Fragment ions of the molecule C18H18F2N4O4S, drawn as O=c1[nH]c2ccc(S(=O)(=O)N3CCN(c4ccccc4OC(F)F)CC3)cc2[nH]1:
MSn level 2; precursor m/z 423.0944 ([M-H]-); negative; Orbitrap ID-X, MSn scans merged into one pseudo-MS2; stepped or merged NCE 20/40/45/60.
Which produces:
# strong (>30%)
148.0280 132.0329 [C7H4N2O-] 423.0944 [C18H17F2N4O4S-]
# medium (5-30%)
135.0200 41.9984 [CNO-] 212.0136 [C7H6N3O3S-] 195.9950 [C7H4N2O3S-] 65.9984
